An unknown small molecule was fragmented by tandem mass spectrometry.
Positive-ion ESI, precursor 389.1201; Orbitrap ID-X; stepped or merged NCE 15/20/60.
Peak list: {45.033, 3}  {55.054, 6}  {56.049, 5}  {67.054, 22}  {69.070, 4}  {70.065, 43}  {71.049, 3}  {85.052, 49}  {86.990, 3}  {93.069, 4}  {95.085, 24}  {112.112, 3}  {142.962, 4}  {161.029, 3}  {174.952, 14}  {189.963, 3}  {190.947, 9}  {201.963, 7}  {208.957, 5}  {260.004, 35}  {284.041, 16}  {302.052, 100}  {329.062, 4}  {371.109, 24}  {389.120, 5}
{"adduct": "[M+H]+", "neutral_mass": "388.1127", "precursor_ion": "C16H25N2O5S2+", "fragments": "371.109 C16H23N2O4S2+, 302.052 C12H16NO4S2+, 284.041 C12H14NO3S2+, 260.004 C9H10NO4S2+, 95.085 C7H11+, 85.052 C4H7NO+, 70.065 C4H8N+, 67.054 C5H7+", "formula": "C16H24N2O5S2", "rdbe": "6", "groups": "amide, alcohol, sulfonamide, morpholine, pyrrolidine, thiophene", "smiles": "CC(O)CC1CCCN1C(=O)c1sccc1S(=O)(=O)N1CCOCC1"}
